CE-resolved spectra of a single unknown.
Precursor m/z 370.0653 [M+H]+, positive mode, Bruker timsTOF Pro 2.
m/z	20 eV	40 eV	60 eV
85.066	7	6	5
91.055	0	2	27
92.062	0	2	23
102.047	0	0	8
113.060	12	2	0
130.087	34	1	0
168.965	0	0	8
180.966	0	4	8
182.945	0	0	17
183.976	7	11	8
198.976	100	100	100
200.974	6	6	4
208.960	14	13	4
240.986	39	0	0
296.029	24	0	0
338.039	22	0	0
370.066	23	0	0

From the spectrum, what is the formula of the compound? C16H20BrNO4
Structure, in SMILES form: COC(=O)CC(NC(=O)C1CCOCC1)c1ccc(Br)cc1
